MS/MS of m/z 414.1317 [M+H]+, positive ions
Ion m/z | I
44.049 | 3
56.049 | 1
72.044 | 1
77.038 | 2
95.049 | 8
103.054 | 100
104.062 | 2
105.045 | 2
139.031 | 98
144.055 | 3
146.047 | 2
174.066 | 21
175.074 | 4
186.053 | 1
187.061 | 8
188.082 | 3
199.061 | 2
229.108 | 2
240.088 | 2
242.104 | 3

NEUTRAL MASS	413.1255
FORMULA	C20H20ClN5O3
SMILES	CC(c1ccccc1Cl)N1CCN(c2cc3nc[nH]c(=O)c3cc2[N+](=O)[O-])CC1
INSTRUMENT	Orbitrap ID-X
COLLISION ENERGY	NCE 60
